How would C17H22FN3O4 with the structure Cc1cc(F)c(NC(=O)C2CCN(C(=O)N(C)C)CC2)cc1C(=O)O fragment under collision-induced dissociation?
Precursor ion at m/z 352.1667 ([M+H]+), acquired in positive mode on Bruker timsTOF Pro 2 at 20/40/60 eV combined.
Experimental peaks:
112.076/1.000 C6H10NO+
307.109/0.622 C15H16FN2O4+
183.113/0.347 C9H15N2O2+
150.035/0.303 C8H5FNO+
352.167/0.296 C17H23FN3O4+
72.045/0.256 C3H6NO+
264.105/0.227 C14H15FNO3+
84.081/0.205 C5H10N+
CCS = 183.7
